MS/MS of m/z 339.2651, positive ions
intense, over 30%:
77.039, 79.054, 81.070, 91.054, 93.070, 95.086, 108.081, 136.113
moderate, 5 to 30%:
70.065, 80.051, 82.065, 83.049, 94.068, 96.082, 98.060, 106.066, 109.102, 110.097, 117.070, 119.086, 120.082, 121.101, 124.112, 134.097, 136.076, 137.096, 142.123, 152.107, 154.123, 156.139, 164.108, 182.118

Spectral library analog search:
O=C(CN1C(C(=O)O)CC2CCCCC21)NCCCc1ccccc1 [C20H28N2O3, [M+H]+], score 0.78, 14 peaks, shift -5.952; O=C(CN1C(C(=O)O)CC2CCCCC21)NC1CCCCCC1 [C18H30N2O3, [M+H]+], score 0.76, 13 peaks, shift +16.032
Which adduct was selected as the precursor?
[M+H]+
Neutral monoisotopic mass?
338.2569
Formula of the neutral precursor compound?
C19H34N2O3
Precursor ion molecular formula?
C19H35N2O3+
Moieties:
urea; pyrrolidine
What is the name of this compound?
2-(oxan-4-yl)-N-{[2-(propan-2-yl)oxan-3-yl]methyl}pyrrolidine-1-carboxamide
Predicted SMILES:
CC(C)C1OCCCC1CNC(=O)N1CCCC1C1CCOCC1
Instrument:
Bruker timsTOF Pro 2
CE:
60 eV
CCS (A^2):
183.3
